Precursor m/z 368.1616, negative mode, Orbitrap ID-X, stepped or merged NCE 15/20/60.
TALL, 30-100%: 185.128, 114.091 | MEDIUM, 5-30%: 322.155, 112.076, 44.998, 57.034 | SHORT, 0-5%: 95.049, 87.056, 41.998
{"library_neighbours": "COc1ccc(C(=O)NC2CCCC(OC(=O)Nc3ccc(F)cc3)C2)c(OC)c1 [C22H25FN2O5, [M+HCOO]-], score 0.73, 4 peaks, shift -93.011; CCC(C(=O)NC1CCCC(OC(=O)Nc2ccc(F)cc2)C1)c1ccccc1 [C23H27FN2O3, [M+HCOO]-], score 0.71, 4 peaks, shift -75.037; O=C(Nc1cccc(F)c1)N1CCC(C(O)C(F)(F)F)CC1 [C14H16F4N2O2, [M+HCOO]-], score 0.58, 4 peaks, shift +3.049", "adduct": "[M+HCOO]-", "candidate_formulas": "C19H21N3O2 (+0.1 ppm), C16H25ClF3N (+2.0 ppm), C11H25N5O4S (+2.1 ppm), C14H22ClN7 (+2.7 ppm), C16H22FN3O3 (-3.5 ppm); 14 CHNOPSFCl formulas within 5 ppm", "formula": "C16H22FN3O3", "fragments": "322.155 C16H21FN3O3-; 185.128 C9H17N2O2-; 114.091 C6H12NO-", "diagnostic_ions": "41.998 = cyanate", "smiles": "CCNC(=O)NC1CCCC(OC(=O)Nc2ccc(F)cc2)C1"}
